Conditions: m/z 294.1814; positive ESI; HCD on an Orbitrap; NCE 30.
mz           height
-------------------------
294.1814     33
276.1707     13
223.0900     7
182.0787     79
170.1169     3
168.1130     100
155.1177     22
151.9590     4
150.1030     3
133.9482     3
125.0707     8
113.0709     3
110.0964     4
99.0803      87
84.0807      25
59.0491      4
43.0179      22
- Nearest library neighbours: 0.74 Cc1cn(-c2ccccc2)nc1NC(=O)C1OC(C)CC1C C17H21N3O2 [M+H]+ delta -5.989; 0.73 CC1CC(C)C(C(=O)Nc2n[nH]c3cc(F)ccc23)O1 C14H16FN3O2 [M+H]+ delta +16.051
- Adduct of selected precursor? [M+H]+
- Exact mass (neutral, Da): 293.1739
- Elemental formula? C15H23N3O3
- Which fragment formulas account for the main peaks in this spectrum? 276.1707 C15H22N3O2+; 168.1130 C8H14N3O+; 125.0707 C6H9N2O+; 110.0964 C7H12N+; 99.0803 C6H11O+; 84.0807 C5H10N+; 59.0491 C3H7O+; 43.0179 C2H3O+
- Neutral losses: H2O (water) to 276.1707
- Which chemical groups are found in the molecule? amide, pyrazole
- SMILES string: CC1CC(C)C(C(=O)Nc2cc(C3CCCOC3)[nH]n2)O1
